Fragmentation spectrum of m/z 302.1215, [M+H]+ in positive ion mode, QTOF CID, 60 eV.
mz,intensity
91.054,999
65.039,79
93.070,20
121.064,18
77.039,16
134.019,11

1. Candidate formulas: C17H19NO2S (+1.9 ppm), C8H20ClN5O5 (-3.6 ppm), C12H19F4NOS (+6.2 ppm); 36 CHNOPSFCl formulas within 10 ppm
2. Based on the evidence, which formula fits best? C17H19NO2S
3. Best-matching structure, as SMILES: COc1ccccc1CNC(=O)CSc1ccc(C)cc1
4. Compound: N-(2-methoxybenzyl)-2-[(4-methylphenyl)sulfanyl]acetamide
